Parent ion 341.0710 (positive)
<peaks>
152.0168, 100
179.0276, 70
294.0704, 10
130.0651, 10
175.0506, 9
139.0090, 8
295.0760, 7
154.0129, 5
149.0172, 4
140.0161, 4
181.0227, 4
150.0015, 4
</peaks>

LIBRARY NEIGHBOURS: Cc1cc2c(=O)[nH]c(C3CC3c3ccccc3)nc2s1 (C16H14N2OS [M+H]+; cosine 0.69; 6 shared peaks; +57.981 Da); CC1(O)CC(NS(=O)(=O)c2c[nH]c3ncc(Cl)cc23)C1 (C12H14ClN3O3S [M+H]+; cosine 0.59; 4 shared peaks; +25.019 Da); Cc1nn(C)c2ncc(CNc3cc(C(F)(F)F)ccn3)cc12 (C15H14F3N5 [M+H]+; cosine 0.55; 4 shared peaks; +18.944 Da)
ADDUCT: [M+H]+
CANDIDATE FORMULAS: C14H6F2N8O (+1.4 ppm), C16H12N4O3S (+2.1 ppm), C13H10F6N2O2 (-2.7 ppm); 118 CHNOPSFCl formulas within 10 ppm
FORMULA: C16H12N4O3S
FRAGMENTS: 295.0760 C16H13N3OS+; 294.0704 C16H12N3OS+; 179.0276 C8H7N2OS+; 175.0506 C9H7N2O2+; 130.0651 C9H8N+
NEUTRAL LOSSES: NO2 (a nitro radical) to 295.0760
DIAGNOSTIC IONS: 130.0651 = indolylmethyl (quinolinium)
GROUPS: nitro; benzene ring; indole; thiophene; pyrimidine
SMILES: Cc1cc2c(=O)[nH]c(Cc3c[nH]c4ccc([N+](=O)[O-])cc34)nc2s1
INSTRUMENT: Bruker timsTOF Pro 2
COLLISION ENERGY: 40 eV
CCS: 178.7
